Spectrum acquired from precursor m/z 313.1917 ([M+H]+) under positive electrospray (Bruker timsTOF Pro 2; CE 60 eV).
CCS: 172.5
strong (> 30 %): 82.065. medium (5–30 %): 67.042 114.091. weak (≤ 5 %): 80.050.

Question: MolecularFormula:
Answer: C19H24N2O2
Question: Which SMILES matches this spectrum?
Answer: COC1CC(C(=O)NCCc2ccc3ccccc3c2)N(C)C1
